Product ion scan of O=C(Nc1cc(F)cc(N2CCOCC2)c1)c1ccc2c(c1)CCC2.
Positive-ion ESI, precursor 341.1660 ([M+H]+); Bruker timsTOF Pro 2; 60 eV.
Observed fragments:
peak,Product m/z,Int. (%),assignment
1,91.055,36,C7H7+
2,115.055,89,
3,117.070,100,C9H9+
4,145.065,72,C10H9O+
Collision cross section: 193.2
